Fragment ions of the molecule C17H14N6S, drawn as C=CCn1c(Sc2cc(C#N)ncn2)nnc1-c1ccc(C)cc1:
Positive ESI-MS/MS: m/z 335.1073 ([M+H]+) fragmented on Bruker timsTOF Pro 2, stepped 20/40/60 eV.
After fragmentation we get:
intense (30-100%) | 335.108 [C17H15N6S+]
moderate (5-30%) | 118.066; 236.093
faint (0-5%) | 91.054 [C7H7+]; 111.001 [C4H3N2S+]; 115.054; 116.054; 117.058; 128.063; 130.067; 134.019; 142.066; 149.005; 150.010; 158.095; 225.114; 276.125
Collision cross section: 182.1
